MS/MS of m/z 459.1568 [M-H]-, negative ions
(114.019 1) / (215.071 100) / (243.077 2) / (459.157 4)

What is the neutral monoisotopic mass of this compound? 460.1634
What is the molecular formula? C26H24N2O6
State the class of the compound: Organic acids and derivatives / Carboxylic acids and derivatives
Functional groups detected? carboxylic acid, amide, benzene ring, indole
Tentative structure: Cc1c(OCC(=O)NC(Cc2c[nH]c3ccccc23)C(=O)O)ccc2c3c(c(=O)oc12)CCC3
Identify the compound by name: EiM07-17170
Instrument: Orbitrap ID-X
Which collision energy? 20% (normalized)
